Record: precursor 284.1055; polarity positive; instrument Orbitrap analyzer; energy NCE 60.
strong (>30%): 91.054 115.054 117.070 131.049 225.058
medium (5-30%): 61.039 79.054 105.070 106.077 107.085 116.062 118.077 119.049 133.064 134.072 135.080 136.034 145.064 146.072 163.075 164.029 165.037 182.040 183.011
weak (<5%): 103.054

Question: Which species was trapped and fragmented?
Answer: [M+H]+
Question: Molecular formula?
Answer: C12H17N3O3S
Question: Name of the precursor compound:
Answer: N-carbamimidoyl-3-methylsulfonyl-4-propan-2-ylbenzamide
Question: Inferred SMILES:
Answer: CC(C)c1ccc(C(=O)N=C(N)N)cc1S(C)(=O)=O
